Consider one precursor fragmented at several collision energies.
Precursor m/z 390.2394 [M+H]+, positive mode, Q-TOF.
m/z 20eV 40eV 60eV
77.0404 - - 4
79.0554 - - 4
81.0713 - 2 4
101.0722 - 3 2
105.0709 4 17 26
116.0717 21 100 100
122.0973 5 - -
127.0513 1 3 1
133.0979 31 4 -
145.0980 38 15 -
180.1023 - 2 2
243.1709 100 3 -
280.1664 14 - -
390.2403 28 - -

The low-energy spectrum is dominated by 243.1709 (C12H23N2O3+), the high-energy spectrum by 116.0717 (C5H10NO2+).
Fragment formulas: 280.1664 C14H22N3O3+; 243.1709 C12H23N2O3+; 145.0980 C6H13N2O2+; 116.0717 C5H10NO2+; 105.0709 C8H9+. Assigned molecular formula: C21H31N3O4. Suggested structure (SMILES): COCC(=O)N1CCN(C(=O)NCc2ccccc2C)CCC12CCOCC2.
